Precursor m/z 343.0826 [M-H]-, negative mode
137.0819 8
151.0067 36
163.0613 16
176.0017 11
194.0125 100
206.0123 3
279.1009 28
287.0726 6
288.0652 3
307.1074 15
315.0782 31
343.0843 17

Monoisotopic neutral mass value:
344.0901
Formula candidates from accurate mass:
C14H13ClN8O (-0.6 ppm), C9H13ClF4N8 (+3.2 ppm), C12H18ClN6O2P (-5.4 ppm); 99 CHNOPSFCl formulas within 10 ppm
Empirical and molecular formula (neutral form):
C14H13ClN8O
Assign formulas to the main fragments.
307.1074 C14H11N8O-; 163.0613 C7H7N4O-; 137.0819 C6H9N4-
Output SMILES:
n1c(C2CC2)n[nH]c1CNC(=O)c1ccc(-n2cnnn2)cc1Cl
Which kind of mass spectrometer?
Bruker timsTOF Pro 2
Collision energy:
20 eV
Collision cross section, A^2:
193.3
